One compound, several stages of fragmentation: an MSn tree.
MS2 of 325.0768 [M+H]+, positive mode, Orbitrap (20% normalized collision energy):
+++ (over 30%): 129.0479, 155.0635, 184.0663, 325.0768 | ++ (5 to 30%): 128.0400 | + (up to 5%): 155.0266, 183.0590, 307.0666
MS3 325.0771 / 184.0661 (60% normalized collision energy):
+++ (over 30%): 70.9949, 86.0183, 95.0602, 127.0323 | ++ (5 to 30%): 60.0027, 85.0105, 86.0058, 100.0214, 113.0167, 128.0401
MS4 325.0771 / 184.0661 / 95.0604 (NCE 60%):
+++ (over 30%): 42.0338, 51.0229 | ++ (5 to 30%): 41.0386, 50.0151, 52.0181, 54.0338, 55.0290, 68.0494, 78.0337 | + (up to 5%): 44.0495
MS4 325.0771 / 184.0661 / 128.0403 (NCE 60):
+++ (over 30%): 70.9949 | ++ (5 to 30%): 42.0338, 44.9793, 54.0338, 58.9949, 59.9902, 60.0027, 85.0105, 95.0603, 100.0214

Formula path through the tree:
C15H18ClN2O2S+, minus C7H6ClO gives C8H12N2OS+, minus C3H4O gives C5H8N2S+
- Provide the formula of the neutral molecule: C15H17ClN2O2S
- SMILES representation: Cc1cc(Cl)ccc1OC(C)C(=O)Nc1nc(C)c(C)s1
